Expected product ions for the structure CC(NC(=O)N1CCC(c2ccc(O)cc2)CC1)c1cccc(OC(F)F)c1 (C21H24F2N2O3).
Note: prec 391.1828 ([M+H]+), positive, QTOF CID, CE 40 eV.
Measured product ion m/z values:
medium (5 to 30%) | 121.0652 [C8H9O+] 161.0963 [C11H13O+] 176.0711 [C10H10NO2+] 204.1022 [C12H14NO2+] 221.1290 [C12H17N2O2+]
strong (over 30%) | 84.0809 [C5H10N+] 171.0620 [C9H9F2O+] 178.1231 [C11H16NO+]
CCS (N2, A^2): 198.3
